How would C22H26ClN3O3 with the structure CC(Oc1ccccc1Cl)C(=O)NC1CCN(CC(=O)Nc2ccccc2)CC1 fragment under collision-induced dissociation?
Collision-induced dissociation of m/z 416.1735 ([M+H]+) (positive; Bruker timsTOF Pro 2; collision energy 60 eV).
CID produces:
[70.0652, 328] [C4H8N+]
[84.0808, 123] [C5H10N+]
[91.0545, 230] [C7H7+]
[94.0652, 178] [C6H8N+]
[95.0731, 325] [C6H9N+]
[96.0810, 447] [C6H10N+]
[106.0654, 543] [C7H8N+]
[111.0920, 167] [C6H11N2+]
[120.0573, 91]
[124.0763, 594] [C7H10NO+]
[125.0840, 1000] [C7H11NO+]
[127.0319, 84] [C7H8Cl+]
[139.0997, 86] [C8H13NO+]
[140.1072, 86] [C8H14NO+]
[155.0265, 527] [C8H8ClO+]
CCS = 206.8
